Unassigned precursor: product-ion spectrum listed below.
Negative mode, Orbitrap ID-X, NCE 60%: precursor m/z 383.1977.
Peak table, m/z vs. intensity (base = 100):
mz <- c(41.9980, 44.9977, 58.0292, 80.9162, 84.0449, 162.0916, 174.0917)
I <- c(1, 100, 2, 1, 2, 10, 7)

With [M+HCOO]- as the ion type, we get M = 383.1977 - 44.9982 = 338.1995.
formula_candidates=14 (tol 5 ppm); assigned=C21H26N2O2; error=+0.2 ppm; rdbe=10
The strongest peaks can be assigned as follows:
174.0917 C11H12NO-, loss of C11H15NO3
162.0916 C10H12NO-, loss of C12H15NO3
Record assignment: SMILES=CC(NC(=O)CCCC(=O)NC(C)c1ccccc1)c1ccccc1; formula=C21H26N2O2
